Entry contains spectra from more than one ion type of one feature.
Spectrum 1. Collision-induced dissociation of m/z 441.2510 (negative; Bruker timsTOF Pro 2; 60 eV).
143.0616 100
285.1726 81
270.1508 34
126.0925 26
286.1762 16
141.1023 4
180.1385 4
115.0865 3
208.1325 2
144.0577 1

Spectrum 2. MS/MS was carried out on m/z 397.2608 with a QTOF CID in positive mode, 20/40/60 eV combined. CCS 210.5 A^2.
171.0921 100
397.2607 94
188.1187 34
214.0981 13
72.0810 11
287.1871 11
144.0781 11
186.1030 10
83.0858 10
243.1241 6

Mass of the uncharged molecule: 396.2528 from 441.2510 as [M+HCOO]-; 396.2535 from 397.2608 as [M+H]+.
Question: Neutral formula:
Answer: C23H32N4O2
Question: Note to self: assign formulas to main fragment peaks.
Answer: from the [M+HCOO]- precursor, 285.1726 C16H21N4O-, 270.1508 C17H20NO2-, 143.0616 C9H7N2-, 141.1023 C7H13N2O-, 126.0925 C7H12NO-
Question: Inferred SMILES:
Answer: CC(NC(=O)C(NC(=O)C1CCCCC1)C(C)C)c1ccc(-n2ccnc2)cc1
